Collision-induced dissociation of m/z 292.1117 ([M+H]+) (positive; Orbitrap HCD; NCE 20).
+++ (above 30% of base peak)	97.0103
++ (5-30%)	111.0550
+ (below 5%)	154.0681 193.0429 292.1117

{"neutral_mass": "291.1041", "candidate_formulas": "C6H19ClFN7OS (0.0 ppm), C14H17N3O2S (+0.9 ppm), C13H19ClFNO3 (+2.3 ppm), C9H12F3N7O (-3.8 ppm); 18 CHNOPSFCl formulas within 5 ppm", "formula": "C14H17N3O2S", "smiles": "COc1nccc(C(=O)N(Cc2cccs2)C(C)C)n1"}
